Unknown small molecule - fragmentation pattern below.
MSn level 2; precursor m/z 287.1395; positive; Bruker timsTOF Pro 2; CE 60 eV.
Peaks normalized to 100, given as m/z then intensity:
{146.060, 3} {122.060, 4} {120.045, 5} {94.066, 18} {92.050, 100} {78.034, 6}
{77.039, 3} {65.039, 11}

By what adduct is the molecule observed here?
[M+H]+
Give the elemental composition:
C16H18N2O3
Top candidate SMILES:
COc1ncccc1CN1CC(CO)Oc2ccccc21
